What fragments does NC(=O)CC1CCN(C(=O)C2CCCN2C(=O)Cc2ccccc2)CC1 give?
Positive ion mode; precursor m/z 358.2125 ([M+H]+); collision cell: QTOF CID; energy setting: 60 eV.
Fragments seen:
91.055, 100 (C7H7+) | 70.065, 61 (C4H8N+) | 126.092, 7 (C7H12NO+) | 82.065, 5 (C5H8N+) | 216.103, 3 (C13H14NO2+) | 68.050, 3 (C4H6N+)
